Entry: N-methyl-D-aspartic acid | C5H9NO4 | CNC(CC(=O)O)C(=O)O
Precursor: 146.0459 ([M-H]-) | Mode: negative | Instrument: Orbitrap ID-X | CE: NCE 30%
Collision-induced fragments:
strong (>30%): 102.056 71.013 115.003
medium (5-30%): 59.013 146.045
